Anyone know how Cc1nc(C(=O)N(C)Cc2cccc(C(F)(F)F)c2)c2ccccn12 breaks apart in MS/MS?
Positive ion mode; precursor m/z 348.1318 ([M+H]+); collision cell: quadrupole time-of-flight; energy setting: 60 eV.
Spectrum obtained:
# strong (above 30% of base peak)
105.045,131.061,159.056 [C9H7N2O+]
# medium (5-30%)
78.035,90.035,104.050,119.037
CCS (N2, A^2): 176.2
